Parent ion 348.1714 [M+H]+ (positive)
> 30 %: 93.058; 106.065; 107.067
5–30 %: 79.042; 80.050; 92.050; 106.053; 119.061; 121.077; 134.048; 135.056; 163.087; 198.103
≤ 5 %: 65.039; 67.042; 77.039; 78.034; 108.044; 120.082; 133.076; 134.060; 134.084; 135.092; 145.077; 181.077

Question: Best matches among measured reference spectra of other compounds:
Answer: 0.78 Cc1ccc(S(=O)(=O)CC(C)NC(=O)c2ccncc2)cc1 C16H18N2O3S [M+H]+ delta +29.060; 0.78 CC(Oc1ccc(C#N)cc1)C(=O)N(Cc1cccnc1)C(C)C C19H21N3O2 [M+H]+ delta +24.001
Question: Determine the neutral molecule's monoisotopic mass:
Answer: 347.1634
Question: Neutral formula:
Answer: C21H21N3O2
Question: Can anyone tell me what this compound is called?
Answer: 2-phenoxy-N-[(pyridin-3-yl)methyl]-N-[(pyridin-4-yl)methyl]propanamide
Question: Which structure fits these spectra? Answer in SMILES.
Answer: CC(Oc1ccccc1)C(=O)N(Cc1ccncc1)Cc1cccnc1
Question: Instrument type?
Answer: Bruker timsTOF Pro 2
Question: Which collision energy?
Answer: 60 eV
Question: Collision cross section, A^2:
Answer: 181.0
